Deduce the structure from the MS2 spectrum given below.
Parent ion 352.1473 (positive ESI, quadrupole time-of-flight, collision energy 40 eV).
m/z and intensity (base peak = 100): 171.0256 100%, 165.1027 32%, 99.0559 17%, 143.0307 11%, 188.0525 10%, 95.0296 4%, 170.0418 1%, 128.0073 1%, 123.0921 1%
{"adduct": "[M+H]+", "formula": "C17H19F2N3O3", "smiles": "c1(F)ccc(OC)c(F)c1C(=O)NC1CCC(Cc2nnc(C)o2)C1"}
